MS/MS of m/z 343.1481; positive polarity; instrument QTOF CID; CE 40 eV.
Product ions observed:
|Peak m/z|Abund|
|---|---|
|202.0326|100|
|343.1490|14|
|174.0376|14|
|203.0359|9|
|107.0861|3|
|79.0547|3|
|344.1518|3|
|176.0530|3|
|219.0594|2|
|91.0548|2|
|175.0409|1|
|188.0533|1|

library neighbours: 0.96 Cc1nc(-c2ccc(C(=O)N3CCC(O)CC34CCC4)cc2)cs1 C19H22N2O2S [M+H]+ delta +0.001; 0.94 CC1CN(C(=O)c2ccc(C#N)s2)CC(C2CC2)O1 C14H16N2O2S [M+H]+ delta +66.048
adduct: [M+H]+
neutral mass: 342.1402
formula: C19H22N2O2S
fragments: 202.0326 C11H8NOS+; 174.0376 C10H8NS+; 107.0861 C8H11+
rdbe: 10
smiles: Cc1nc(-c2ccc(C(=O)N3CC4CCC3C(CO)C4)cc2)cs1
